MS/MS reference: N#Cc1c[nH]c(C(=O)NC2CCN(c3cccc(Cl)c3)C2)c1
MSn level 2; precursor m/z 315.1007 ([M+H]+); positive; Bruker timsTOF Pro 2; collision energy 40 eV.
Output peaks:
```
111.000   8%
119.024   20%
138.011   21%
140.026   10%
152.026   6%
178.043   7%
180.058   100%
```
CCS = 182.1
